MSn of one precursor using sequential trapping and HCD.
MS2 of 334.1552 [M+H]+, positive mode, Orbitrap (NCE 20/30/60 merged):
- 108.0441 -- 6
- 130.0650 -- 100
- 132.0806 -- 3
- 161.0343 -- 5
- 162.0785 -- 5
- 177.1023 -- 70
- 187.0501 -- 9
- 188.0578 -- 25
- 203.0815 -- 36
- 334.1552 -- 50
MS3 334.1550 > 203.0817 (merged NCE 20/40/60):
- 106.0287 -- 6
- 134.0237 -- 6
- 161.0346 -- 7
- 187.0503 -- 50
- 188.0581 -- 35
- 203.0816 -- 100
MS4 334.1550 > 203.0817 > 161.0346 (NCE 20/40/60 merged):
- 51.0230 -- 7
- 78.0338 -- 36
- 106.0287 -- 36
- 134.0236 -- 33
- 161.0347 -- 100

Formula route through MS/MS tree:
C20H20N3O2+ -(C9H9N)-> C11H11N2O2+ -(C3H6)-> C8H5N2O2+
formula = C20H19N3O2
smiles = CC(C)c1nc2cc(NC(=O)Cc3c[nH]c4ccccc34)ccc2o1
